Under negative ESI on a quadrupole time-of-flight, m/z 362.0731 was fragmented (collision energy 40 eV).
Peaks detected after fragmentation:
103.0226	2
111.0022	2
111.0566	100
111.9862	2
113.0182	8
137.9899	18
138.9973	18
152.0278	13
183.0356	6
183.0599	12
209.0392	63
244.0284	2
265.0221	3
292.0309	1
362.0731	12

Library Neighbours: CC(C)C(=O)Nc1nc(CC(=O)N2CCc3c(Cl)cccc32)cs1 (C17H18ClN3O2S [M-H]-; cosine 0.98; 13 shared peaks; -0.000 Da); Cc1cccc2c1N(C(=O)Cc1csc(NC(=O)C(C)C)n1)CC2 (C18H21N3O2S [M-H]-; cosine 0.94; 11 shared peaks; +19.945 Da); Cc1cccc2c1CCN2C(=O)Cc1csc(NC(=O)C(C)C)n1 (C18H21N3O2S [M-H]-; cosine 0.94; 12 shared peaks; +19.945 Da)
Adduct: [M-H]-
Formula: C17H18ClN3O2S
Precursor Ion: C17H17ClN3O2S-
Fragments: 265.0221 C12H10ClN2OS-; 209.0392 C9H9N2O2S-; 183.0599 C8H11N2OS-; 152.0278 C8H7ClN-; 138.9973 C5H3N2OS-; 113.0182 C4H5N2S-
Smiles: CC(C)C(=O)Nc1nc(CC(=O)N2CCc3ccc(Cl)cc32)cs1
